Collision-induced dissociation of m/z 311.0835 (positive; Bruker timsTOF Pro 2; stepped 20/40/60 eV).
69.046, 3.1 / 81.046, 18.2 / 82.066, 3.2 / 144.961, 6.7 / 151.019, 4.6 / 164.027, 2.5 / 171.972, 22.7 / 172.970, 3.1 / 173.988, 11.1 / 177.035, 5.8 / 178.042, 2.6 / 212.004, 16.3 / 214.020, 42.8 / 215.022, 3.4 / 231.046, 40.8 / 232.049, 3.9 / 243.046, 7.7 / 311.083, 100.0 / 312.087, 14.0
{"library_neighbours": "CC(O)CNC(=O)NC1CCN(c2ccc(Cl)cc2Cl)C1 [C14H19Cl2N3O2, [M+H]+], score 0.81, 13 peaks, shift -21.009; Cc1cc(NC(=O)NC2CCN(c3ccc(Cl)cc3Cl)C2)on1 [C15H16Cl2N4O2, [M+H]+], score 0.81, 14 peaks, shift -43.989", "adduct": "[M+H]+", "candidate_formulas": "C14H18ClF3S (-2.5 ppm), C14H16Cl2N4 (+3.3 ppm), C10H8F2N8O2 (+7.7 ppm); 68 CHNOPSFCl formulas within 10 ppm", "formula": "C14H16Cl2N4", "fragments": "231.046 C10H13Cl2N2+, 214.020 C10H10Cl2N+, 171.972 C7H4Cl2N+", "groups": "secondary amine, aniline nitrogen, benzene ring, pyrrolidine, imidazole, aryl chloride", "smiles": "[nH]1ccnc1CNC1CCN(c2ccc(Cl)cc2Cl)C1"}
